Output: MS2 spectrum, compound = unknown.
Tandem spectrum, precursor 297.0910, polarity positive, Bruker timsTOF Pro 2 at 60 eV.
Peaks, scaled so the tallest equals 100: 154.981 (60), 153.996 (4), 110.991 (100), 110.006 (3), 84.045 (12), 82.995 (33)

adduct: [M+H]+
formula: C13H16N2O4S
smiles: CC(C)N1CCC(NC(=O)c2ccc(C(=O)O)s2)C1=O
